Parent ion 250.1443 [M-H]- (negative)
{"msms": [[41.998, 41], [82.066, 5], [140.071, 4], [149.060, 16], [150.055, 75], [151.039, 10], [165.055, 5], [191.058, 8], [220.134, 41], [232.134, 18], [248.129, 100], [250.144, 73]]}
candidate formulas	C9H22ClN5O (+1.1 ppm), C8H22N5O2P (+1.9 ppm), C14H21NO3 (-2.3 ppm), C7H18FN7O2 (+3.9 ppm), C7H21N7OS (-5.0 ppm); 6 CHNOPSFCl formulas within 5 ppm
formula	C14H21NO3
fragments	232.134 C14H18NO2-, 220.134 C13H18NO2-, 191.058 C10H9NO3-, 165.055 C9H9O3-, 150.055 C8H8NO2-, 149.060 C9H9O2-, 82.066 C5H8N-, 41.998 CNO-
neutral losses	H2O (water) to 232.134, CH2O (formaldehyde) to 220.134
diagnostic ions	41.998 = cyanate
groups	amide; alcohol; methoxy; benzene ring
smiles	COc1cccc(C(=O)NC(CO)CC(C)C)c1
instrument	Orbitrap ID-X
collision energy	NCE 30%
